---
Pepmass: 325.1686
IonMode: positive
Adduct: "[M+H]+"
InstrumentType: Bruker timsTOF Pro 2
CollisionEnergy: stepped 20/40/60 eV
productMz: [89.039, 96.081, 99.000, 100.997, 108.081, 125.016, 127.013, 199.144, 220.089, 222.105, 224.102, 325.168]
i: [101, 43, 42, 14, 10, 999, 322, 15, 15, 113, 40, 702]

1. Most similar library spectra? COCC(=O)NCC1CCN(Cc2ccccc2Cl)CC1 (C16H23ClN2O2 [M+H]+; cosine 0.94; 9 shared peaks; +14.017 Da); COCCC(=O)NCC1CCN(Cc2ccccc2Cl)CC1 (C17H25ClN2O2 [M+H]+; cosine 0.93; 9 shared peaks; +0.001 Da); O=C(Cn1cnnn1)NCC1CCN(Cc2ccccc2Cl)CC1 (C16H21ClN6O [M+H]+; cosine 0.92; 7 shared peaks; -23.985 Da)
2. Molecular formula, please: C17H25ClN2O2
3. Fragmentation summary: 222.105 C13H17ClN+, 125.016 C7H6Cl+, 96.081 C6H10N+, 89.039 C7H5+
4. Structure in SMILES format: CCOCC(=O)NCC1CCN(Cc2ccccc2Cl)CC1
